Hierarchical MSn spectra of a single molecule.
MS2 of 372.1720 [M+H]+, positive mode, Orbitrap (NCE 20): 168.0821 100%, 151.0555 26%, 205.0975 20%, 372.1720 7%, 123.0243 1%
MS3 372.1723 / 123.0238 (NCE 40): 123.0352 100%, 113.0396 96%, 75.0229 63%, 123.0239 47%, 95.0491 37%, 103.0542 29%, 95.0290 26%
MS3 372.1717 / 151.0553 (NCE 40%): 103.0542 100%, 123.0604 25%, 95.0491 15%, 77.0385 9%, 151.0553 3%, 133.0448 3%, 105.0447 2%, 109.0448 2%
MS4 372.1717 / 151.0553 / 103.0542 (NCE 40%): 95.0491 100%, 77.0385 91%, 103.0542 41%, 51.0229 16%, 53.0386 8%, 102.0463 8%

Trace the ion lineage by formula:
C20H23FN3O3+, minus C13H19N3O2 gives C7H4FO+
C20H23FN3O3+, minus C11H15N3O2 gives C9H8FO+, minus CHFO gives C8H7+
Q: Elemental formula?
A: C20H22FN3O3
Q: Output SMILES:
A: CC(=O)Nc1c(C)cc(NC(=O)NC2COc3ccc(F)cc3C2)cc1C
